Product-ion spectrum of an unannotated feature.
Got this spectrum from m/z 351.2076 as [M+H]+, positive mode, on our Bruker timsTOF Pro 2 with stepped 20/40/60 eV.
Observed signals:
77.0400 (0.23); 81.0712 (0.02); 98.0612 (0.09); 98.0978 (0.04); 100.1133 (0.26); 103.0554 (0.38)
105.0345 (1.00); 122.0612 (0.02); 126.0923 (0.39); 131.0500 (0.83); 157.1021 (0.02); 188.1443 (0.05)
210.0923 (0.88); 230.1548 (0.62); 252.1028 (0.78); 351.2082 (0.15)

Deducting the [M+H]+ adduct from the precursor gives 351.2076 - 1.0073 = 350.2003 Da.
A 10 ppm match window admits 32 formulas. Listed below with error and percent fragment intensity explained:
C19H27FN2O3 -0.7 ppm, 71%
C22H26N2O2 +2.6 ppm, 100%
C17H27ClN6 +5.0 ppm, 76%
C15H23FN8O +7.0 ppm, 84%
Fragment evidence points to C22H26N2O2; deviation +2.6 ppm, 11 rings plus double bonds.
Proposed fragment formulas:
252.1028 C16H14NO2+, loss of C6H13N
230.1548 C15H20NO+, loss of C7H7NO
210.0923 C14H12NO+, loss of C8H15NO
131.0500 C9H7O+, loss of C13H20N2O
105.0345 C7H5O+, loss of C15H22N2O; benzoyl
Each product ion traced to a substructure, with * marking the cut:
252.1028 *C(=O)CC(NC(=O)c1ccccc1)c1ccccc1
230.1548 *C(CC(=O)N(CC)CC(=C)C)c1ccccc1
210.0923 *C(NC(=O)c1ccccc1)c1ccccc1
131.0500 *C(=O)CC(*)c1ccccc1
Output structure C=C(C)CN(CC)C(=O)CC(NC(=O)c1ccccc1)c1ccccc1, formula C22H26N2O2.
